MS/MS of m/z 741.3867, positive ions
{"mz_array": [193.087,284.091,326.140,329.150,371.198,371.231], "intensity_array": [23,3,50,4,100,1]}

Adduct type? [2M+H]+
Write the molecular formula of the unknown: C21H26N2O4
Deduced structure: CCCOc1cc(OC)ccc1C(=O)Nc1cc(C(=O)NCC)ccc1C
Can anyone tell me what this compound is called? N-[5-(ethylcarbamoyl)-2-methylphenyl]-4-methoxy-2-propoxybenzamide
MS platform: Bruker timsTOF Pro 2
Which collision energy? 40 eV
CCS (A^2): 264.4
